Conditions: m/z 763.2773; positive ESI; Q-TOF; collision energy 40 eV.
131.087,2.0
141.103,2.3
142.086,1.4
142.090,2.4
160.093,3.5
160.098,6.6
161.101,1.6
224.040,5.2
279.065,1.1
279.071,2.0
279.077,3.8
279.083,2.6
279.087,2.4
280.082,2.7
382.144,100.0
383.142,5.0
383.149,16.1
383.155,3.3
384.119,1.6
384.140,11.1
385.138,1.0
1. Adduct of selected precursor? [2M+H]+
2. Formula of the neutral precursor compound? C17H23N3O5S
3. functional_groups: amide; aniline nitrogen; sulfonamide; benzene ring
4. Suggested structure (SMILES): CN(C)C(=O)COC1CN(C(=O)c2ccc(N3CCCS3(=O)=O)cc2)C1
